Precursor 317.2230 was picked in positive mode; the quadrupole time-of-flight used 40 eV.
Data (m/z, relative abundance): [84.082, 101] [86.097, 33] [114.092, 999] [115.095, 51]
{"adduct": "[M+H]+", "formula": "C19H28N2O2", "smiles": "CCN1CCOCC1C(=O)NCC1(Cc2ccccc2)CCC1"}
